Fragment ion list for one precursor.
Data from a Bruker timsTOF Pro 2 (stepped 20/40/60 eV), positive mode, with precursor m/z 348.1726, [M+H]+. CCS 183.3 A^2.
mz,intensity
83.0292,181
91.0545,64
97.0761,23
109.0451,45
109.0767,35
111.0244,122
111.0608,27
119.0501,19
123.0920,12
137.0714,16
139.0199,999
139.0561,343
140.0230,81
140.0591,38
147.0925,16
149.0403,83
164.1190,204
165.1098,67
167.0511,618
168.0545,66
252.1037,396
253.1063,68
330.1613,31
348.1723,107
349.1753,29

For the [M+H]+ case the neutral comes to 348.1726 - 1.0073 = 347.1653 Da.
There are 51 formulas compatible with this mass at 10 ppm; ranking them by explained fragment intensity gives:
C18H22FN3O3 +2.3 ppm, 95%
C11H19F2N9O2 +6.8 ppm, 95%
C11H22FN9OS +0.3 ppm, 94%
C12H23FN7O2P +5.3 ppm, 93%
C18H22FN3O3 and C11H19F2N9O2 explain the fragments about equally well. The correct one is C18H22FN3O3 (+2.3 ppm, RDBE 9).
Diagnostic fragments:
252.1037 C13H15FNO3+, loss of C5H8N2
167.0511 C9H8FO2+, loss of C9H15N3O
149.0403 C9H6FO+, loss of C9H17N3O2
139.0561 C8H8FO+, loss of C10H15N3O2
139.0199 C7H4FO2+, loss of C11H19N3O
111.0244 C6H4FO+, loss of C12H19N3O2
109.0451 C7H6F+, loss of C11H17N3O3; fluorobenzyl
91.0545 C7H7+, loss of C11H16FN3O3
83.0292 C5H4F+, loss of C13H19N3O3
Record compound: N-[(2R,3S)-2-(1,5-dimethyl-1H-pyrazol-4-yl)oxolan-3-yl]-2-ethoxy-3-fluorobenzamide [C18H22FN3O3] CCOc1c(F)cccc1C(=O)NC1CCOC1c1cnn(C)c1C
